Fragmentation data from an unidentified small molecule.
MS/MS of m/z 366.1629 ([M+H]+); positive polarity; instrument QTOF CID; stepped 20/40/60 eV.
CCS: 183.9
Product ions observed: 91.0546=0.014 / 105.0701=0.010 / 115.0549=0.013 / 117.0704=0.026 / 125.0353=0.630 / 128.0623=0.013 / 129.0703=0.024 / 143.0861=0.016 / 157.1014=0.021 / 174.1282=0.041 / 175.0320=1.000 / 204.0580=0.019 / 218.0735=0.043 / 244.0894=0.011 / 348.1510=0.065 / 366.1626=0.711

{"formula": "C18H21F2N3O3", "smiles": "Cn1nc(C(=O)N2CCC(c3ccccc3)C(CO)C2)cc1OC(F)F", "name": "[(3R,4R)-1-[5-(difluoromethoxy)-1-methyl-1H-pyrazole-3-carbonyl]-4-phenylpiperidin-3-yl]methanol"}
